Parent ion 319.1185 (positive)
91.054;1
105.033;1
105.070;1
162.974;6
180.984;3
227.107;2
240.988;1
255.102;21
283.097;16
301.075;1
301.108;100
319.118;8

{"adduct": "[M+H]+", "neutral_mass": "318.1103", "candidate_formulas": "C11H24Cl2N2O4 (-0.3 ppm), C17H18O6 (+2.8 ppm), C15H20F2O3S (+3.5 ppm), C11H19FN6S2 (+4.9 ppm); 32 CHNOPSFCl formulas within 5 ppm", "formula": "C17H18O6", "class": "Pyrans / Pyranones and derivatives", "smiles": "O=c1cc(CCc2ccccc2)oc2c1C(O)C(O)C(O)C2O", "name": "Agarotetrol", "main_family": "Thymelaeaceae", "instrument": "Orbitrap ID-X", "collision_energy": "20% (normalized)"}
